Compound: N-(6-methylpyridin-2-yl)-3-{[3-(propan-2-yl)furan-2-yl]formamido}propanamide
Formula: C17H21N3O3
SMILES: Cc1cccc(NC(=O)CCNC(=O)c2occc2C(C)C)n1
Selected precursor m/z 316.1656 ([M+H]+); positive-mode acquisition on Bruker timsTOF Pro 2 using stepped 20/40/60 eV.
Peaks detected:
mz,intensity,formula
91.055,11,C7H7+
92.050,41,C6H6N+
109.029,12,C6H5O2+
109.076,76,C6H9N2+
137.060,100,C8H9O2+
145.076,24,C9H9N2+
163.087,77,C9H11N2O+
166.087,23,C9H12NO2+
208.097,42,C11H14NO3+
316.166,43,C17H22N3O3+
Ion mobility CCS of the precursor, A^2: 176.3
